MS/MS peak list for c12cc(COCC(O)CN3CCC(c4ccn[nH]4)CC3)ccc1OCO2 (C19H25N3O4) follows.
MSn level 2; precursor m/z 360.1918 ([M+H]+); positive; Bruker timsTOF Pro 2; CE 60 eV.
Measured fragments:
peak 135.0448 100 [C8H7O2+]; peak 77.0398 20 [C6H5+];
peak 105.0343 10 [C7H5O+]; peak 79.0549 5 [C6H7+]
CCS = 178.6
